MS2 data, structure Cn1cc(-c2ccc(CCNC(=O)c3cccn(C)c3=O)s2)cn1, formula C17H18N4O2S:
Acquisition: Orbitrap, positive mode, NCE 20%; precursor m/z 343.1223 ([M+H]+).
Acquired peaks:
(191.064, 100) = C10H11N2S+
(154.050, 48)
(153.066, 33) = C7H9N2O2+
(343.123, 32) = C17H19N4O2S+
(325.112, 7) = C17H17N4OS+
(165.066, 6) = C8H9N2O2+
(136.040, 5) = C7H6NO2+
(177.102, 3)
(178.086, 2)
